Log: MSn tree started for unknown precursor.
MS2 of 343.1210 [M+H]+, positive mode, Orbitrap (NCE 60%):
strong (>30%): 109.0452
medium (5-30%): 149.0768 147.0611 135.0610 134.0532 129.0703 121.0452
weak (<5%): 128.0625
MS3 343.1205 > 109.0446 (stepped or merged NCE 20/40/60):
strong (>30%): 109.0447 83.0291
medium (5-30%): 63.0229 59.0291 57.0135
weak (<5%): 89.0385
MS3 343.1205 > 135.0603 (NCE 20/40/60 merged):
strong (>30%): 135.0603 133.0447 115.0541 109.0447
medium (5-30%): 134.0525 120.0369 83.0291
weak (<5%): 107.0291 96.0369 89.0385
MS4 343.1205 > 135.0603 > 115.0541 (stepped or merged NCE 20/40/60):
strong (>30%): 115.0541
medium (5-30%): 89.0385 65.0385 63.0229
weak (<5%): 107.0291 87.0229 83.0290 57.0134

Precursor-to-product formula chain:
C17H16FN4O3+ -(C10H10N4O3)-> C7H6F+
C17H16FN4O3+ -(C8H8N4O3)-> C9H8F+ -(FH)-> C9H7+
Formula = C17H15FN4O3
Smiles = Cn1cc(-c2noc(C3(Cc4ccc(F)cc4)CC3)n2)c(=O)[nH]c1=O
